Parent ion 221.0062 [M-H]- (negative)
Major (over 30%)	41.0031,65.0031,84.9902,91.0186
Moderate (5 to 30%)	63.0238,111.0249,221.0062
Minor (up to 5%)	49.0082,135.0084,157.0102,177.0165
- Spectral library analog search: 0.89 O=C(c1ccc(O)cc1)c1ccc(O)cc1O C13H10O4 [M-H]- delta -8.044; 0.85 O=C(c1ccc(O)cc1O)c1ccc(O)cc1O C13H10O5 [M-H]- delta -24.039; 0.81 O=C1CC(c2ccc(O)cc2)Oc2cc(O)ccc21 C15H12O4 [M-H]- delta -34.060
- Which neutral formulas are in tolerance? C5H10Cl2F2N2O (-1.6 ppm), C8H5F3O4 (-2.3 ppm), C6H8ClFN4S (-3.4 ppm), C8H9Cl2FN2 (+3.6 ppm); 10 CHNOPSFCl formulas within 5 ppm
- Formula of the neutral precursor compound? C8H5F3O4
- Give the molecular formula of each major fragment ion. 135.0084 C7H3O3-, 91.0186 C6H3O-, 84.9902 CF3O-, 63.0238 C5H3-
- Which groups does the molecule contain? carboxylic acid, phenol, benzene ring, trifluoromethyl
- SMILES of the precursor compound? O=C(O)c1cccc(O)c1OC(F)(F)F
- Name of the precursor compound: 3-hydroxy-2-(trifluoromethoxy)benzoic acid
- Instrument: Orbitrap ID-X, MSn scans merged into one pseudo-MS2
- Which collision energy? NCE 20/30/40/60 merged
